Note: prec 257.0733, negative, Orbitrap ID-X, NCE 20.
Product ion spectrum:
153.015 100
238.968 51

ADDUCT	[M+Cl]-
FORMULA	C8H18N2O3S
PRECURSOR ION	C8H18ClN2O3S-
CLASS	Amino acids, peptides, and analogues
SMILES	CCCCS(=N)(=O)CCC(N)C(=O)O
